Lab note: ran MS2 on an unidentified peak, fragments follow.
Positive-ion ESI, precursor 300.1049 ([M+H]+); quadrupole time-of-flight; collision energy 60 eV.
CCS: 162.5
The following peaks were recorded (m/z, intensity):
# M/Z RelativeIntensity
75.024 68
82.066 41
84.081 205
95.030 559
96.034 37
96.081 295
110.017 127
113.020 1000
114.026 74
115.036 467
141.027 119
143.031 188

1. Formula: C14H15F2NO4
2. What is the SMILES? c1c(F)ccc(OCC(=O)NC2(C(=O)O)CCCC2)c1F
